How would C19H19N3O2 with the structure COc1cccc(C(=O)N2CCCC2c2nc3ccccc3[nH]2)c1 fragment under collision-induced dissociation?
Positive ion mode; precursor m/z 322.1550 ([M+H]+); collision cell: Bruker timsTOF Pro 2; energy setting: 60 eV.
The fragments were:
DOMINANT (30-100%): 77.0386,92.0259,107.0494,135.0452,156.0691,171.0926
INTERMEDIATE (5-30%): 79.0547,119.0609,131.0613,132.0683,169.0763
